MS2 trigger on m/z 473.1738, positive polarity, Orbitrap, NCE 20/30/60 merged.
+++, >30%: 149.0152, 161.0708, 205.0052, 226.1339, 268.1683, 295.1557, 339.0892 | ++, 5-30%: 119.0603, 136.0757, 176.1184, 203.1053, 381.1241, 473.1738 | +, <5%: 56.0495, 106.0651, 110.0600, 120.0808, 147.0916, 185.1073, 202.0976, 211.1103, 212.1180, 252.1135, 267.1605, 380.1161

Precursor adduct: [M+H]+. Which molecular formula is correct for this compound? C27H25ClN4O2. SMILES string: O=C(c1ccc(-c2ccc(Cl)cc2)o1)N(Cc1ccccn1)c1ccc(N2CCNCC2)cc1. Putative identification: MK2-IN-1.
